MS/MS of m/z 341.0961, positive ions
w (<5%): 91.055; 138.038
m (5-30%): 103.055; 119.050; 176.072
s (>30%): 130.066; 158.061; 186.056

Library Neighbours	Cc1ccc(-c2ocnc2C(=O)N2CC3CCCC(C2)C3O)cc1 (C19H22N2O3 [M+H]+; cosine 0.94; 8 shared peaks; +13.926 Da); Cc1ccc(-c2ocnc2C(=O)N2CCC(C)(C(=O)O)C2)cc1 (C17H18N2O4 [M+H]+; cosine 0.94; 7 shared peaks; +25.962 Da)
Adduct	[M+H]+
Candidate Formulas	C18H16N2O3S (+1.9 ppm), C10H12N8O6 (+2.5 ppm), C23H13FO2 (-3.3 ppm); 96 CHNOPSFCl formulas within 10 ppm
Formula	C18H16N2O3S
Fragments	186.056 C11H8NO2+; 158.061 C10H8NO+; 138.038 C7H8NS+; 130.066 C9H8N+
Smiles	Cc1ccc(-c2ocnc2C(=O)Nc2ccc(S(C)=O)cc2)cc1
Instrument	Bruker timsTOF Pro 2
Collision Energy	40 eV
Ccs	189.7
